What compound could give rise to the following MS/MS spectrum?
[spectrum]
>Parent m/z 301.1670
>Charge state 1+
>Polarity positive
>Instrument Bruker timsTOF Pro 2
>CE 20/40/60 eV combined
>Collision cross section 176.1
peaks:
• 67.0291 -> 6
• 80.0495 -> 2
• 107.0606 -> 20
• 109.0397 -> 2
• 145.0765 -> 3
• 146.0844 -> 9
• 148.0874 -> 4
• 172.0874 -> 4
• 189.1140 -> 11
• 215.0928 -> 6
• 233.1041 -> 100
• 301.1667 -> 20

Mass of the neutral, [M+H]+ basis: 301.1670 - 1.0073 = 300.1597 Da
10 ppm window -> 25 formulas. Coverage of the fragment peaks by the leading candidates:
C9H20N10S +1.4 ppm, 86%
C8H22ClFN8O +2.7 ppm, 60%
C16H20N4O2 +3.7 ppm, 100%
C11H18F2N8 -8.4 ppm, 33%
C9H17FN10O +8.8 ppm, 40%
Unlike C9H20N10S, C16H20N4O2 can explain m/z 189.1140, namely as C10H13N4+.
C16H20N4O2 was retained as the molecular formula: +3.7 ppm, RDBE 9, best fragment agreement.
Fragment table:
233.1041 C11H13N4O2+, loss of C5H8
215.0928 C11H11N4O+, loss of C5H10O
189.1140 C10H13N4+, loss of C6H8O2
172.0874 C10H10N3+, loss of C6H11NO2
146.0844 C9H10N2+, loss of C7H11N2O2
107.0606 C6H7N2+, loss of C10H14N2O2
Portions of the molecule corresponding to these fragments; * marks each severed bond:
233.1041 *OC(=O)c1cn(-c2nc(C)cc(C)n2)nc1C
215.0928 *C(=O)c1cn(-c2nc(C)cc(C)n2)nc1C
189.1140 *c1cn(-c2nc(C)cc(C)n2)nc1C
107.0606 *c1nc(C)cc(C)n1
The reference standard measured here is cyclopentyl 1-(4,6-dimethylpyrimidin-2-yl)-3-methyl-1H-pyrazole-4-carboxylate, C16H20N4O2, Cc1cc(C)nc(-n2cc(C(=O)OC3CCCC3)c(C)n2)n1.
